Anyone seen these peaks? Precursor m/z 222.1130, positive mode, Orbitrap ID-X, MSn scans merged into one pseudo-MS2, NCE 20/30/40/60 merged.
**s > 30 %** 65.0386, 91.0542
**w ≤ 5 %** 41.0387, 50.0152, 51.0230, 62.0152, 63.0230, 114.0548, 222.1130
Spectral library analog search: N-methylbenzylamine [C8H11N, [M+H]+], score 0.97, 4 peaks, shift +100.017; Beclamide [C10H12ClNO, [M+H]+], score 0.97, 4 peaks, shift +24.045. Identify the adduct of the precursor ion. [M+H]+. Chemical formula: C12H15NO3. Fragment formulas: 91.0542 C7H7+, 51.0230 C4H3+. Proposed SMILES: NCC(=O)CCC(=O)OCc1ccccc1. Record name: benzyl 5-amino-4-oxopentanoate.
